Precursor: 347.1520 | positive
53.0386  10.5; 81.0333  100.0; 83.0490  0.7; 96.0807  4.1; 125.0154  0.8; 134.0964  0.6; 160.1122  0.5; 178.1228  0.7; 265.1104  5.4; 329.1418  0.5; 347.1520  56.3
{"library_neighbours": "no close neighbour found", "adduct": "[M+H]+", "formula": "C19H23ClN2O2", "rdbe": "9", "groups": "amide; tertiary amine; benzene ring; piperidine; furan; aryl chloride", "smiles": "C(c1ccco1)N1CCC(CNC(=O)Cc2ccc(Cl)cc2)CC1", "instrument": "Orbitrap ID-X", "collision_energy": "NCE 20/30/45/60 merged"}
